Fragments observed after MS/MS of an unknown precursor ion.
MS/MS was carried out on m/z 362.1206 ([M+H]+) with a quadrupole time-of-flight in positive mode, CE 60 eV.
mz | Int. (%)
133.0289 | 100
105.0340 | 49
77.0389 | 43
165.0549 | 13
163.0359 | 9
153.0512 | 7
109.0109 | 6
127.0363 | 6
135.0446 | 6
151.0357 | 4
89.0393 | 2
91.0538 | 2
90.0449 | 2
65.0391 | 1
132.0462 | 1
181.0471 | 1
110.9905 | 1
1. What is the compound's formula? C19H17F2NO4
2. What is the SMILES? COc1ccc(CNC(=O)C2CC2c2ccc(F)c(F)c2)cc1C(=O)O
3. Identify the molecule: 5-({[2-(3,4-difluorophenyl)cyclopropyl]formamido}methyl)-2-methoxybenzoic acid
